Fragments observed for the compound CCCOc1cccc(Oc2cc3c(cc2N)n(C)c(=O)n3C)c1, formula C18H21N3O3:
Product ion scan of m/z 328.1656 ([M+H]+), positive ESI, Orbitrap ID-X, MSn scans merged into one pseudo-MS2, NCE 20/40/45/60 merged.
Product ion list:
mz_array: [80.0494,107.0603,108.0681,117.0446,121.0396,134.0712,162.0661,176.0819,177.0897,178.0611,270.0876,271.0954,284.1034,285.1110,286.1187,328.1650]
intensity_array: [6.1,6.9,2.9,4.2,27.9,24.5,57.6,4.0,100.0,5.3,3.1,3.1,4.0,7.6,6.2,64.1]
assignment: [null,null,null,null,null,"C7H8N3+","C8H8N3O+","C9H10N3O+","C9H11N3O+","C8H8N3O2+","C14H12N3O3+","C14H13N3O3+","C15H14N3O3+","C15H15N3O3+","C15H16N3O3+","C18H22N3O3+"]
